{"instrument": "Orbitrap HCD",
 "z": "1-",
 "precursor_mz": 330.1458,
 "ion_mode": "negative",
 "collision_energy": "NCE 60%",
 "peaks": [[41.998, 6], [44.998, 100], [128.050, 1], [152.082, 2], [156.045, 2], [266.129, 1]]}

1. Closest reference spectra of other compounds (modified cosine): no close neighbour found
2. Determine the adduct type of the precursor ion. [M+HCOO]-
3. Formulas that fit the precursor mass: C16H19N3O2 (-0.5 ppm), C8H23N5O4S (+1.8 ppm), C9H19N9S (-2.9 ppm), C11H22F3N3S (-3.7 ppm), C10H25Cl2N5 (-3.9 ppm); 12 CHNOPSFCl formulas within 5 ppm
4. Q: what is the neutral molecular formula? C16H19N3O2
5. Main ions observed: 41.998 CNO-
6. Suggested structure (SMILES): CCc1nn(C)cc1C(=O)NC1c2ccccc2CC1O
